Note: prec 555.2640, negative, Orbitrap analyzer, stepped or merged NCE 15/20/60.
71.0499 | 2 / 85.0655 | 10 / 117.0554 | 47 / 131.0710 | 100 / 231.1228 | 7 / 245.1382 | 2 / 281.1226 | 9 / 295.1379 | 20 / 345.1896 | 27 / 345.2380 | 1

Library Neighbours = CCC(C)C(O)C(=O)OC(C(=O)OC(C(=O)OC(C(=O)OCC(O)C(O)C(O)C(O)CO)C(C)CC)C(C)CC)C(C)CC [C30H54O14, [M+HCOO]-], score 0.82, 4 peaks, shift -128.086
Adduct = [M+HCOO]-
Neutral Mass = 510.2676
Formula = C23H42O12
Groups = ester, alcohol
Smiles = CCC(C)C(O)C(=O)OC(C(=O)OC(C(=O)OCC(O)C(O)C(O)C(O)CO)C(C)CC)C(C)C
